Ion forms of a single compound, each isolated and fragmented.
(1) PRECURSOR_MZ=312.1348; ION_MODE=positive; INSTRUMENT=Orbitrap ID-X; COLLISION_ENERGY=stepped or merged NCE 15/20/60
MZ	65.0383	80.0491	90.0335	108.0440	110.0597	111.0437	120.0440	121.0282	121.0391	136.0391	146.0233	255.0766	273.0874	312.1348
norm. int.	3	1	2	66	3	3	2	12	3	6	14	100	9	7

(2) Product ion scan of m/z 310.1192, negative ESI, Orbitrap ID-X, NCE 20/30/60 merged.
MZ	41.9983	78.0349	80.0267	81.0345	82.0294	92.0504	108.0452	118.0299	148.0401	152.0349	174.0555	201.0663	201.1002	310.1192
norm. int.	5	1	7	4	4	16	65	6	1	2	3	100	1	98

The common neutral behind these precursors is 311.1275 from 312.1348 as [M+H]+; 311.1265 from 310.1192 as [M-H]-.
Formula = C17H17N3O3
Fragments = from the [M+H]+ precursor, 255.0766 C14H11N2O3+; 146.0233 C8H4NO2+; 136.0391 C7H6NO2+; 121.0282 C7H5O2+; 108.0440 C6H6NO+
Smiles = Cn1c(C(=O)Nc2ccc(C(=O)NC3CC3)cc2)cccc1=O
